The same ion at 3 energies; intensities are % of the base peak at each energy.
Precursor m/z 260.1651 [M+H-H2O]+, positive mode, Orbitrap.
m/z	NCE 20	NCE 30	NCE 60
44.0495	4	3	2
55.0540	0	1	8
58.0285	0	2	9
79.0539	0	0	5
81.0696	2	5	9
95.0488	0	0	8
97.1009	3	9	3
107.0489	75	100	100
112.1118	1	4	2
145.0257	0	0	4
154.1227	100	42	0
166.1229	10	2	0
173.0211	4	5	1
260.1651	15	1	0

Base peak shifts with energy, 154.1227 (C9H16NO+) first, then 107.0489 (C7H7O+) at the top of the ramp.
Dominant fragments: 166.1229 C10H16NO+, 154.1227 C9H16NO+, 107.0489 C7H7O+
Predicted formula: C16H23NO3
Report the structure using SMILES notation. CN(Cc1ccc(O)cc1)C(=O)CC1(O)CCCCC1
